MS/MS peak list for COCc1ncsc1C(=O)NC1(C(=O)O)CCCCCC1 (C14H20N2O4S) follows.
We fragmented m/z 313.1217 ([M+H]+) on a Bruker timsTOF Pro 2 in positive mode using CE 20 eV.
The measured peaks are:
{"peak_mz": [123.0020, 123.0816, 141.0125, 156.0122, 235.0905, 267.1166, 281.0958, 313.1223], "rel_int": [7.7, 10.1, 60.5, 76.3, 30.5, 57.5, 100.0, 14.4], "assignment": ["C5H3N2S+", "C8H11O+", "C5H5N2OS+", "C6H6NO2S+", "C12H15N2OS+", "C13H19N2O2S+", "C13H17N2O3S+", "C14H21N2O4S+"]}
Ion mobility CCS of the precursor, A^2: 168.7
